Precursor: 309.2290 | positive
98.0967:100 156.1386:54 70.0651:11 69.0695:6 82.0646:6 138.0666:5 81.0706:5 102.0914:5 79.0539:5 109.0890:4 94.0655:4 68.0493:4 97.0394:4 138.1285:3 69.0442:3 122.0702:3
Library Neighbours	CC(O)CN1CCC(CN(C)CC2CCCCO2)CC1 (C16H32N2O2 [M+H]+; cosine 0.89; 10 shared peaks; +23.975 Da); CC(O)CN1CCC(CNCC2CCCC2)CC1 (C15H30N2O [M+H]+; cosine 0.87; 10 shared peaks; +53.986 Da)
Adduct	[M+H]+
Formula	C16H28N4O2
Fragments	156.1386 C9H18NO+; 98.0967 C6H12N+; 70.0651 C4H8N+
Smiles	n1ccnc(N(C)CC2CCN(CC(C)O)CC2)c1OCC
Name	1-(4-{[(3-ethoxypyrazin-2-yl)(methyl)amino]methyl}piperidin-1-yl)propan-2-ol
Instrument	Bruker timsTOF Pro 2
Collision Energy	60 eV
Ccs	176.7
